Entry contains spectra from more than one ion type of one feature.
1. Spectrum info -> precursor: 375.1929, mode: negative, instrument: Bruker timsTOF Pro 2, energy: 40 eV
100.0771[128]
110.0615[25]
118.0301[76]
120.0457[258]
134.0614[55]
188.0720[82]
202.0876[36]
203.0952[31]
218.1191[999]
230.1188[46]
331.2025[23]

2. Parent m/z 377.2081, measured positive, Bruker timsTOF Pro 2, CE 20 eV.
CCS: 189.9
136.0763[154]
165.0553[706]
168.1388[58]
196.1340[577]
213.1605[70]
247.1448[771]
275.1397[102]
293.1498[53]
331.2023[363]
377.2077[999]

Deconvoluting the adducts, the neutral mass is 376.2002 from 375.1929 as [M-H]-; 376.2008 from 377.2081 as [M+H]+.
Q: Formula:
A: C20H28N2O5
Q: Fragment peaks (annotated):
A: from the [M+H]+ precursor, 331.2023 C19H27N2O3+, 247.1448 C14H19N2O2+, 196.1340 C11H18NO2+, 165.0553 C9H9O3+, 136.0763 C8H10NO+
Q: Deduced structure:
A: COc1ccc(C(NC(=O)C2CCCN(C(=O)C(C)(C)C)C2)C(=O)O)cc1
